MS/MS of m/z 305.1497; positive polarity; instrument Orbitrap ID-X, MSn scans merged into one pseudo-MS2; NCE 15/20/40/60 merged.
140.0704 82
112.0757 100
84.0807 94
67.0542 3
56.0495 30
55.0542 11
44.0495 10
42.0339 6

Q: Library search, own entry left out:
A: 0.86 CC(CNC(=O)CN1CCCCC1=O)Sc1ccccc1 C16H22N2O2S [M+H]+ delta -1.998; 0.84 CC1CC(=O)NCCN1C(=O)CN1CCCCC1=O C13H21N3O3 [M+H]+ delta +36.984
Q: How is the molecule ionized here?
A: [M+H]+
Q: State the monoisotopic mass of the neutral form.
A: 304.1423
Q: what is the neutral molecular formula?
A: C16H20N2O4
Q: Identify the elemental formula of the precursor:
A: C16H21N2O4+
Q: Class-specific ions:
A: 84.0807 = tetrahydropyridinium (piperidine type)
Q: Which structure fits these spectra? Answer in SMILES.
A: CN(Cc1ccc(C(=O)O)cc1)C(=O)CN1CCCCC1=O
